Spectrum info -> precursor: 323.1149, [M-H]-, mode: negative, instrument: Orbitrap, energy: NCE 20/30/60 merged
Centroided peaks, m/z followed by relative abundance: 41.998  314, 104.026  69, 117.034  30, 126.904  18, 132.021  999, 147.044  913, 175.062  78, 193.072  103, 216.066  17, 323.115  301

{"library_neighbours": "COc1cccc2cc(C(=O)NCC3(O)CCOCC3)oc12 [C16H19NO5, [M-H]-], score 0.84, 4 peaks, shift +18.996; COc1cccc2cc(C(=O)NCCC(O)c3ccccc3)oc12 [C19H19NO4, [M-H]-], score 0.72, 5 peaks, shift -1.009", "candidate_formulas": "C17H16N4O3 (-0.2 ppm), C14H25FO3S2 (-2.3 ppm), C14H17FN4O4 (-3.7 ppm), C12H16F4N4O2 (+3.8 ppm), C10H13FN10O2 (+4.6 ppm); 25 CHNOPSFCl formulas within 5 ppm", "formula": "C17H16N4O3", "groups": "amide; methoxy; benzene ring; furan", "smiles": "COc1cccc2cc(C(=O)NC3CN(c4cnccn4)C3)oc12"}
